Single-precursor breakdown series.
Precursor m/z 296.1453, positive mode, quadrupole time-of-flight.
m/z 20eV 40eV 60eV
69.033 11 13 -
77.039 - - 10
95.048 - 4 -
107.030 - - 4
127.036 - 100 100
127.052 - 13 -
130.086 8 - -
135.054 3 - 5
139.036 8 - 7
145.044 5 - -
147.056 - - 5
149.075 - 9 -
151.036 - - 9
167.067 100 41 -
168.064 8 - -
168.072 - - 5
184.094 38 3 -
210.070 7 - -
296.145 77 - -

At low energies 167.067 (C10H9F2+) dominates the spectrum; 127.036 (C7H5F2+) does so at high energies.
State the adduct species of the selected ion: [M+H]+
What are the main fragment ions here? 184.094 C10H12F2N+; 167.067 C10H9F2+; 127.036 C7H5F2+; 77.039 C6H5+; 69.033 C4H5O+
Top-ranked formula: C16H19F2NO2
Structure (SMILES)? O=C(CC1CCOC1)NC(c1cc(F)ccc1F)C1CC1
